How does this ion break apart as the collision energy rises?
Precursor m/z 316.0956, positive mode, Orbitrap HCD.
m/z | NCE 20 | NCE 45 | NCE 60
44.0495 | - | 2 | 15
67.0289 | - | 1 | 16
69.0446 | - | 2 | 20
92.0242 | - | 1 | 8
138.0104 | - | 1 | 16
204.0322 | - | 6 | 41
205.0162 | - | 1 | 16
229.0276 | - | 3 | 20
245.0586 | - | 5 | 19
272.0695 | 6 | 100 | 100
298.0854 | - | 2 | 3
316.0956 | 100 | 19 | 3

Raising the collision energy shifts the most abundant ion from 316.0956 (C15H15ClN5O+) to 272.0695 (C13H11ClN5+).
{"adduct": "[M+H]+", "fragments": "272.0695 C13H11ClN5+, 245.0586 C12H10ClN4+, 229.0276 C11H6ClN4+, 204.0322 C10H7ClN3+, 44.0495 C2H6N+", "formula": "C15H14ClN5O", "smiles": "c1(C#N)c(N)nc(N2CCOCC2)nc1-c1ccc(Cl)cc1"}
